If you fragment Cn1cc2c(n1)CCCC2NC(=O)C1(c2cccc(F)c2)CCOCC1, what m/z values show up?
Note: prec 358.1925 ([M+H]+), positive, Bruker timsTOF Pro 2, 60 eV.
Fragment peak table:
[77.039,9] (C6H5+)|[94.065,28] (C6H8N+)|[95.064,13]|[108.078,16]|[109.045,23] (C7H6F+)|[120.068,12] (C7H8N2+)|[135.092,100] (C8H11N2+)|[149.076,10] (C10H10F+)
CCS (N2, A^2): 184.0
